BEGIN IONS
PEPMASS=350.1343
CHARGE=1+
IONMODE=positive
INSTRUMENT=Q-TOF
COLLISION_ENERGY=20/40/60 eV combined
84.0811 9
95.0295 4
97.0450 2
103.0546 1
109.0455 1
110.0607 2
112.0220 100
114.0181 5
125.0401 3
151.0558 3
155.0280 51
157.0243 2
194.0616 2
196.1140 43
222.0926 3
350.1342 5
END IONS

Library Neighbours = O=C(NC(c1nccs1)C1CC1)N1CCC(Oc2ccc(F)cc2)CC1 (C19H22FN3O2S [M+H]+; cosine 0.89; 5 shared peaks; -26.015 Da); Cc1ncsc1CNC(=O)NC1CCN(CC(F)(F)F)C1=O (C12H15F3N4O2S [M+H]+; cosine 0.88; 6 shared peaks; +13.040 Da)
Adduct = [M+H]+
Formula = C17H20FN3O2S
Fragments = 196.1140 C11H15FNO+, 112.0220 C5H6NS+, 84.0811 C5H10N+
Diagnostic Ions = 84.0811 = tetrahydropyridinium (piperidine type)
Name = 4-(4-fluorophenoxy)-N-[1-(1,3-thiazol-2-yl)ethyl]piperidine-1-carboxamide
Smiles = O(c1ccc(F)cc1)C1CCN(C(=O)NC(C)c2nccs2)CC1
